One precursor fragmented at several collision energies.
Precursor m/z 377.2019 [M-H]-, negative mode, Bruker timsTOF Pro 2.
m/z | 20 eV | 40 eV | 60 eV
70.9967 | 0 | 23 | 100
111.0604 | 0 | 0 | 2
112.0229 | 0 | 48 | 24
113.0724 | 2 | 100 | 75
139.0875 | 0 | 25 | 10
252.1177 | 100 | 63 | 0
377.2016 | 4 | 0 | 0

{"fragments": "252.1177 C12H18N3OS-; 139.0875 C7H11N2O-; 113.0724 C5H9N2O-; 112.0229 C5H6NS-", "formula": "C19H30N4O2S", "smiles": "Cc1nc(C)c(C(C)NC(=O)C2CCCN2C(=O)NC2CCCCC2)s1"}
